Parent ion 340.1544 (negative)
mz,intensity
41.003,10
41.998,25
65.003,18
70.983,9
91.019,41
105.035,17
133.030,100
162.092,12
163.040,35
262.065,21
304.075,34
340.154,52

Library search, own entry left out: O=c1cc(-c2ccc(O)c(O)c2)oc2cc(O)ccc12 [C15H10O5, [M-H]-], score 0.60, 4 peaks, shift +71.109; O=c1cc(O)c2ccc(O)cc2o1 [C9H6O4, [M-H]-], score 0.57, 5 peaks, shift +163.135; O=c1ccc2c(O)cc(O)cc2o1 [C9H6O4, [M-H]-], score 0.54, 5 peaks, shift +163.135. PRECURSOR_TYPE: [M-H]-. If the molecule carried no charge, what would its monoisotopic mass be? 341.1627. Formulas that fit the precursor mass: C12H27N3O6S (-1.1 ppm), C13H20FN7O3 (+1.5 ppm), C10H25Cl2N9 (+2.0 ppm), C20H23NO4 (-3.0 ppm), C14H28ClNO6 (+3.4 ppm); 20 CHNOPSFCl formulas within 5 ppm. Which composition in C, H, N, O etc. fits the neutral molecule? C20H23NO4. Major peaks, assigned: 163.040 C9H7O3-; 133.030 C8H5O2-; 91.019 C6H3O-; 65.003 C4HO-; 41.998 CNO-. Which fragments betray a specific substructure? 41.998 = cyanate. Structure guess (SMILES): CCC(C(=O)NCCC(O)c1ccc2c(c1)OCO2)c1ccccc1. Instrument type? Orbitrap ID-X, MSn scans merged into one pseudo-MS2. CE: stepped or merged NCE 20/30/40/60.
